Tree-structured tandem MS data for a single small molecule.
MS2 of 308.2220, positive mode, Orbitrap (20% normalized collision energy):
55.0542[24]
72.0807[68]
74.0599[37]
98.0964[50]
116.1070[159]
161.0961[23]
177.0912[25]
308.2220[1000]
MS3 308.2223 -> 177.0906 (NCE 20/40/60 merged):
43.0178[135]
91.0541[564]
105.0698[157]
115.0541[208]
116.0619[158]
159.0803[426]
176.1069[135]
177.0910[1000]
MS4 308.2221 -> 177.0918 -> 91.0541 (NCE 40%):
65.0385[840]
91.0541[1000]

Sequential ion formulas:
C18H30NO3+ -(C7H17NO)-> C11H13O2+ -(C4H6O2)-> C7H7+
Q: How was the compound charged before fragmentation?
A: [M+H]+
Q: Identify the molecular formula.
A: C18H29NO3
Q: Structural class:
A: Phenols / Tyrosols and derivatives
Q: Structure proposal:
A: CC(C)NCC(O)COc1ccc(CCOCC2CC2)cc1
Q: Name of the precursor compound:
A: Levobetaxolol
